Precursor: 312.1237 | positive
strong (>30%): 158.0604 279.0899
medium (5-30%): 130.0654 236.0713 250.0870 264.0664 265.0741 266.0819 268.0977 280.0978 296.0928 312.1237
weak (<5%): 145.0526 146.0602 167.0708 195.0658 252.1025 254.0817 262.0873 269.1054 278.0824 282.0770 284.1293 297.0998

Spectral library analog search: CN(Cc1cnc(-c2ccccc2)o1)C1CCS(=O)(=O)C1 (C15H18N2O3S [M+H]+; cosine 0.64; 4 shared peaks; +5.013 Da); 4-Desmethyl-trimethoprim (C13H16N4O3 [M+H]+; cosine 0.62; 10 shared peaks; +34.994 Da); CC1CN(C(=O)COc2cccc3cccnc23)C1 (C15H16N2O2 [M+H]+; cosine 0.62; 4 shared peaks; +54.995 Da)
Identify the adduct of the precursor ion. [M+H]+
Mass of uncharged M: 311.1158
Formulas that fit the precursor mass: C12H23Cl2N3O2 (-1.0 ppm), C18H17NO4 (+2.1 ppm), C10H21N3O6S (+4.2 ppm); 18 CHNOPSFCl formulas within 5 ppm
Which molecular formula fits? C18H17NO4
What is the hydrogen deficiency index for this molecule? 11
What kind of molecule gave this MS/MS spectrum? Indoles and derivatives / Indolines
Output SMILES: COc1cc(OC)c(C=C2C(=O)Nc3ccccc32)c(OC)c1
MS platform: Orbitrap ID-X
Collision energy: NCE 45
